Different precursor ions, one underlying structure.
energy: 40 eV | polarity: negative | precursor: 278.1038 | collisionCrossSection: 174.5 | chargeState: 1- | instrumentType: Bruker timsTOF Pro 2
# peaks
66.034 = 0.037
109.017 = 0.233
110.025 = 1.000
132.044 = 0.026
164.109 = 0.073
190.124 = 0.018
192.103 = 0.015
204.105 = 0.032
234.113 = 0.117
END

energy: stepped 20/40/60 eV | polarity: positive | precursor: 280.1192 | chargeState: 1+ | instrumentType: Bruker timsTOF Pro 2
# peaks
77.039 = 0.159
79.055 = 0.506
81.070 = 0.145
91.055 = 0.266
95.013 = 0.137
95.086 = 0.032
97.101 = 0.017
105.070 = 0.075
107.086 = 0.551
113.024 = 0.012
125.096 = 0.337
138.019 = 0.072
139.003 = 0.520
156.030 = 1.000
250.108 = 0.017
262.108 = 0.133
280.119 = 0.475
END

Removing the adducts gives 279.1111 from 278.1038 as [M-H]-; 279.1119 from 280.1192 as [M+H]+.
Formula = C14H17NO5
Fragments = from the [M+H]+ precursor, 156.030 C6H6NO4+; 139.003 C6H3O4+; 125.096 C8H13O+; 107.086 C8H11+; 79.055 C6H7+
Smiles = O=C(O)c1ccc(C(=O)NC2CCCC3OCCC23)o1
